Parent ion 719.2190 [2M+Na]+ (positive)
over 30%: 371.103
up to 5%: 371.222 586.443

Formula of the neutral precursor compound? C17H20N2O4S. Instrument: Bruker timsTOF Pro 2. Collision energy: 20/40/60 eV combined. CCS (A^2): 254.5.
